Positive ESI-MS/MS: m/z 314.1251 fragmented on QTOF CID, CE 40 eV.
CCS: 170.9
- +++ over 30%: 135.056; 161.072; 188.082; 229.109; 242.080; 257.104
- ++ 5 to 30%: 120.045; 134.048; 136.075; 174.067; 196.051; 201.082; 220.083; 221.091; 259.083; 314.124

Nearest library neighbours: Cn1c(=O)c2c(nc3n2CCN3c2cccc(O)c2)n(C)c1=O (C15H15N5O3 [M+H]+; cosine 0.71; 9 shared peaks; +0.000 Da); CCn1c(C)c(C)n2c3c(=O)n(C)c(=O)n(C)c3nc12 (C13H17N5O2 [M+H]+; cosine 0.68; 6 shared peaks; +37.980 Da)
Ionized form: [M+H]+
Determine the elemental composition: C15H15N5O3
Key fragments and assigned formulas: 220.083 C9H10N5O2+; 136.075 C8H10NO+; 120.045 C7H6NO+
Unsaturation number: 11
Write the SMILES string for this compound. Cn1c(=O)c2c(nc3n2CCN3c2ccccc2O)n(C)c1=O
Putative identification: 8-(2-hydroxyphenyl)-1,3-dimethyl-1H,2H,3H,4H,6H,7H,8H-imidazo[1,2-g]purine-2,4-dione
